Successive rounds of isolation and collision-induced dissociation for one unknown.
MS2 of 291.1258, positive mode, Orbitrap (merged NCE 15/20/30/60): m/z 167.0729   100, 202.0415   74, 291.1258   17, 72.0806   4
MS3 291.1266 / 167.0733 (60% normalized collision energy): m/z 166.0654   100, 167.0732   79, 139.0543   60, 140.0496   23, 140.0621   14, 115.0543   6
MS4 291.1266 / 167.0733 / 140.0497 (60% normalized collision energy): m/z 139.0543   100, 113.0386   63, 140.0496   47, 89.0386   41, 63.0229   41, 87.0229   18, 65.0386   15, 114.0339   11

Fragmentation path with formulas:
C16H20ClN2O+, minus C4H11ClNO gives C12H9N+, minus C2H3 gives C10H6N+
Q: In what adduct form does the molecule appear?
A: [M+H]+
Q: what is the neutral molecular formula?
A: C16H19ClN2O
Q: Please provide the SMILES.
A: CN(C)CCOC(c1ccc(Cl)cc1)c1ccccn1
Q: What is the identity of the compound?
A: carbinoxamine
